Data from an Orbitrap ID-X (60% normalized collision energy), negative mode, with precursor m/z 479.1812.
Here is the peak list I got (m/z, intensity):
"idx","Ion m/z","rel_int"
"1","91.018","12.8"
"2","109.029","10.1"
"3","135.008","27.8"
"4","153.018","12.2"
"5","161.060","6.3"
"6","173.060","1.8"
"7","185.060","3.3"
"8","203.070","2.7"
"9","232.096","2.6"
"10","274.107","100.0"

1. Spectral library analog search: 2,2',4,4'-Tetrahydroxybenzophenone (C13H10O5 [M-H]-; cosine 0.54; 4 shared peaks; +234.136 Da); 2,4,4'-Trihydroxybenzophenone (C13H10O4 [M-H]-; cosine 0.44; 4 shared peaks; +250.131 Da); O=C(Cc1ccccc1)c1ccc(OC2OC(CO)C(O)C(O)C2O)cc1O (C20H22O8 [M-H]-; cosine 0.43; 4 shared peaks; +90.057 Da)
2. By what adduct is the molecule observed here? [M-H]-
3. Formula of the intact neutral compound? C26H28N2O7
4. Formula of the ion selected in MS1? C26H27N2O7-
5. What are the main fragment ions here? 274.107 C15H16NO4-, 161.060 C10H9O2-, 135.008 C7H3O3-, 109.029 C6H5O2-, 91.018 C6H3O-
6. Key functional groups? carboxylic acid; amide; ketone; benzene ring; piperidine
7. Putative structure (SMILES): C(c1ccccc1)C(NC(=O)COc1ccc2c(c1)OC1(CCN(C(C)=O)CC1)CC2=O)C(=O)O
